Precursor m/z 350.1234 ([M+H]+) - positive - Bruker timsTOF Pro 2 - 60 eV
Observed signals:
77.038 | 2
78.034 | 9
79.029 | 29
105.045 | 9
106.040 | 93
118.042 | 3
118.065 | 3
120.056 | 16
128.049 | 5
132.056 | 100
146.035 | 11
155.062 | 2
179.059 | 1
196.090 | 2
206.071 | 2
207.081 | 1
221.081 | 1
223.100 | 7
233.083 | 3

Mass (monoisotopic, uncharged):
349.1150
Parent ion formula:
C16H15F3N5O+
Any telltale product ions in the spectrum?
77.038 = phenyl
Elemental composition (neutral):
C16H14F3N5O
Substructure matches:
amide, aniline nitrogen, benzene ring, imidazole, pyrimidine, trifluoromethyl
Top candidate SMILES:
O=C(NCC(F)(F)F)c1ccccc1NCc1cn2cccnc2n1
